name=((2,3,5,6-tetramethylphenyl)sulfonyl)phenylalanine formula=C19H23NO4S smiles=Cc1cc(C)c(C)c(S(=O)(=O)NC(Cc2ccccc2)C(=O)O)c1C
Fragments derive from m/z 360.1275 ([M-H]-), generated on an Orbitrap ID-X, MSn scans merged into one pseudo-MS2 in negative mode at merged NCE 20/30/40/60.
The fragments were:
61.9703 (5) 63.9621 (100) 77.9652 (2) 78.9730 (51) 133.0654 (4) 133.1018 (24) 197.0633 (26) 212.0743 (47) 360.1251 (4)
